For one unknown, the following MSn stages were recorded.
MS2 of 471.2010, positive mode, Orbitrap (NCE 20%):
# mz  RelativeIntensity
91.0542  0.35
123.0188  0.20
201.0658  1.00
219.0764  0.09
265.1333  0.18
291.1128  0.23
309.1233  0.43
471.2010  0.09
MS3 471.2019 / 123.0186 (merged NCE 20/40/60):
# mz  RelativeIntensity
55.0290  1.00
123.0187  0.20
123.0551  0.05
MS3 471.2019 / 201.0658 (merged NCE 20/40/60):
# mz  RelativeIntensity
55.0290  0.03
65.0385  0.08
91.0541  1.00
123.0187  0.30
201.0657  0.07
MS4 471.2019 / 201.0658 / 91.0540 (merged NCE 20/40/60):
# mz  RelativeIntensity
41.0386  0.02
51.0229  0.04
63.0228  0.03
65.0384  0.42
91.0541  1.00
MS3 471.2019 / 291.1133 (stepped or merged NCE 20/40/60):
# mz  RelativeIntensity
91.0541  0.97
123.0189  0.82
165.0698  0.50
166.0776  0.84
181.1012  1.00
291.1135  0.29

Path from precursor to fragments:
C27H27N4O4+, minus C16H18N2O2 gives C11H9N2O2+, minus C4H2N2O2 gives C7H7+
C27H27N4O4+, minus C9H12N2O2 gives C18H15N2O2+
{"adduct": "[M+H]+", "formula": "C27H26N4O4", "smiles": "O(C)c1ccc(NC(C)=O)cc1NC(=O)c1cn(Cc2ccccc2)nc1OCc1ccccc1"}
